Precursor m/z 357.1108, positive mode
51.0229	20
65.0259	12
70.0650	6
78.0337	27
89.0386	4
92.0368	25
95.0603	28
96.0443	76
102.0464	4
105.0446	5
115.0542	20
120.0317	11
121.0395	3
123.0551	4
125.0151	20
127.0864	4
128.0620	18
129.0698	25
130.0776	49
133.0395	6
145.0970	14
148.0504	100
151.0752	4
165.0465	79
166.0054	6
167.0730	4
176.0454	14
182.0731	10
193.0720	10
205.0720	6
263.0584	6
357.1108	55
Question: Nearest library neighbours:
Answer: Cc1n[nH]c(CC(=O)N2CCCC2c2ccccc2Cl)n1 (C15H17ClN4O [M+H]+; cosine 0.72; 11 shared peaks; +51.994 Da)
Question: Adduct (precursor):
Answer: [M+H]+
Question: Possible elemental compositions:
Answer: C18H17ClN4O2 (-1.3 ppm), C10H19Cl2FN8O (-2.2 ppm), C15H18ClFN4O3 (-4.6 ppm); 52 CHNOPSFCl formulas within 5 ppm
Question: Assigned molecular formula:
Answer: C18H17ClN4O2
Question: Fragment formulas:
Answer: 165.0465 C10H10Cl+; 148.0504 C7H6N3O+; 130.0776 C10H10+; 129.0698 C10H9+; 125.0151 C7H6Cl+; 115.0542 C9H7+; 96.0443 C5H6NO+; 78.0337 C5H4N+
Question: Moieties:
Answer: amide, benzene ring, pyridine, pyrrolidine, aryl chloride
Question: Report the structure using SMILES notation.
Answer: O=C(Cn1nc2ccccn2c1=O)N1CCCC1c1ccccc1Cl
Question: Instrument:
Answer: Orbitrap ID-X, MSn scans merged into one pseudo-MS2
Question: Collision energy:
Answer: stepped or merged NCE 20/30/40/60
